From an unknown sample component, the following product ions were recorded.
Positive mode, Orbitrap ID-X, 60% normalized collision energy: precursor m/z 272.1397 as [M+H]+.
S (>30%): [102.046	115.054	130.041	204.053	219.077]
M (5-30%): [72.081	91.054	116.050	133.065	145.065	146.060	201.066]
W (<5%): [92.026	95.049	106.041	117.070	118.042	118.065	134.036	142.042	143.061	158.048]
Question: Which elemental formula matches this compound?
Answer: C15H17N3O2
Question: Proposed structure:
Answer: [nH]1nc(-c2ccccc2OC)cc1C(=O)N1CC(C)C1
